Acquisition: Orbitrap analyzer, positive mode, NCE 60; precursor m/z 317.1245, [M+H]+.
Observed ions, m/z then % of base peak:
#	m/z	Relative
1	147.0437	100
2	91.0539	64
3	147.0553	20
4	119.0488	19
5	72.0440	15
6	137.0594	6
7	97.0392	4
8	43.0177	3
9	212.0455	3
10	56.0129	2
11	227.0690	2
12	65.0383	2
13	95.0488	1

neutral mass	316.1172
precursor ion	C15H17N4O4+
fragments	147.0437 C9H7O2+, 119.0488 C8H7O+, 91.0539 C7H7+, 43.0177 C2H3O+
formula	C15H16N4O4
rdbe	10
groups	amide; ketone; methoxy; benzene ring
smiles	COc1nc(CNC(=O)c2ccc(C(C)=O)cc2)nc(OC)n1
